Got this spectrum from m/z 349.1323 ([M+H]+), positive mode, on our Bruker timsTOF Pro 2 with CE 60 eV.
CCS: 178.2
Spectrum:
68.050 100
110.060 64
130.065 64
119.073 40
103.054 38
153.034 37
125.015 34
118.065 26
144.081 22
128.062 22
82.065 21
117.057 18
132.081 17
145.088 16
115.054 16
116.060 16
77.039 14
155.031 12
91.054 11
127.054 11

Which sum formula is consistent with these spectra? C18H21ClN2O3
What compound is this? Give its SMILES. Cc1noc(C)c1CCC(=O)N1CCOC(c2ccc(Cl)cc2)C1
What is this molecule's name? 1-[2-(4-chlorophenyl)morpholin-4-yl]-3-(3,5-dimethyl-1,2-oxazol-4-yl)propan-1-one
